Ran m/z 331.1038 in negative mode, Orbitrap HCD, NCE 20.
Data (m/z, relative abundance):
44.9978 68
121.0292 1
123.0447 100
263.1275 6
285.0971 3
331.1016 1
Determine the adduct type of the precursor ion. [M+HCOO]-. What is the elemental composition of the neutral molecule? C13H18O7. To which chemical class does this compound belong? Organic oxygen compounds > Organooxygen compounds > Carbohydrates and carbohydrate conjugates. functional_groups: alcohol, glycoside, benzene ring. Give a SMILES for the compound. OCc1ccccc1OC1OC(CO)C(O)C(O)C1O. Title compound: salicin. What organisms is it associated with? Salix alba, Salix myrsinifolia and others.
